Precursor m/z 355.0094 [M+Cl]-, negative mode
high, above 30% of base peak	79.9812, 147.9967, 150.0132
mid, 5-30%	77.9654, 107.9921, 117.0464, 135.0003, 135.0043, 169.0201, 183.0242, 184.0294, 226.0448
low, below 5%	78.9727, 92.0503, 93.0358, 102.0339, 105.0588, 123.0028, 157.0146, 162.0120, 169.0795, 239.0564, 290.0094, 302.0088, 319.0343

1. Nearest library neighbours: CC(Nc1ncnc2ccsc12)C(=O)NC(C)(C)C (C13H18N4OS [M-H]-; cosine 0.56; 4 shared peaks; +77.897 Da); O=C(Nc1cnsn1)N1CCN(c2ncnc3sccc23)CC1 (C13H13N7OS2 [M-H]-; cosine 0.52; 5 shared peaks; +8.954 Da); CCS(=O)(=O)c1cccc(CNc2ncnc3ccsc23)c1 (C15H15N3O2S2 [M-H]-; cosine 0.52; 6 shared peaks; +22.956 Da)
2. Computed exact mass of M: 320.0402
3. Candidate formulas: C13H12N4O2S2 (-0.5 ppm), C15H10ClF5 (+2.7 ppm), C11H3F3N8O (+5.6 ppm), C11H12O11 (+6.4 ppm); 97 CHNOPSFCl formulas within 10 ppm
4. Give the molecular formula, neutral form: C13H12N4O2S2
5. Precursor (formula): C13H12ClN4O2S2-
6. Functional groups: sulfonamide; benzene ring; thiophene; pyrimidine
7. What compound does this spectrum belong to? 3-[({thieno[3,2-d]pyrimidin-4-yl}amino)methyl]benzene-1-sulfonamide
8. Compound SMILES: NS(=O)(=O)c1cccc(CNc2ncnc3ccsc23)c1
9. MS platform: Bruker timsTOF Pro 2
10. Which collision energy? 60 eV
11. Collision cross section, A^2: 175.7
